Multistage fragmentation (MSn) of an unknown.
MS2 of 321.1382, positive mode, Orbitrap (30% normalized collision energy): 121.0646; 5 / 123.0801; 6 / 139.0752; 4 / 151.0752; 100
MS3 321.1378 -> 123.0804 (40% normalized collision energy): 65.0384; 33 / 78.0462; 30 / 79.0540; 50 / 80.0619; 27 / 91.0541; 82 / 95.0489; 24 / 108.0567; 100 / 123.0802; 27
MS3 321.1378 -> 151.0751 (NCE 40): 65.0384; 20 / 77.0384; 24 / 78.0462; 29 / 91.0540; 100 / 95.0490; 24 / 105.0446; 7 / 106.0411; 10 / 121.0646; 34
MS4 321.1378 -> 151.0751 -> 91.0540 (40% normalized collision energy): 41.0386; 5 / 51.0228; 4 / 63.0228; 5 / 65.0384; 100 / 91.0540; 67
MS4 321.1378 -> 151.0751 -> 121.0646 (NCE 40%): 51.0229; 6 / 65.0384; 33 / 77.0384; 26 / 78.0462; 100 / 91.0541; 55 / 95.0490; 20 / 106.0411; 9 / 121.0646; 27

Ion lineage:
C15H21N4O2S+ -(C7H10N4OS)-> C8H11O+
C15H21N4O2S+ -(C6H10N4S)-> C9H11O2+ -(C2H4O2)-> C7H7+
C15H21N4O2S+ -(C6H10N4S)-> C9H11O2+ -(CH2O)-> C8H9O+
Which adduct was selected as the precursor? [M+H]+
What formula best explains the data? C15H20N4O2S
Annotated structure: c1(OC)ccc(OC)c(CN2CCN(c3nncs3)CC2)c1
